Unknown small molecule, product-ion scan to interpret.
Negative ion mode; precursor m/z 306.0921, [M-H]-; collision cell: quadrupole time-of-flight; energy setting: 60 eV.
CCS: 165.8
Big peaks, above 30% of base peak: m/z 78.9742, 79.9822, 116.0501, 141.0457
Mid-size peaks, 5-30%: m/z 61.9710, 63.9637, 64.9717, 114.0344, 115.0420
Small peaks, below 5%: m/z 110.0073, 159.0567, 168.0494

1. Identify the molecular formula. C14H17N3O3S
2. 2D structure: NS(=O)(=O)CC1CCN(C(=O)c2cccc3cc[nH]c23)C1
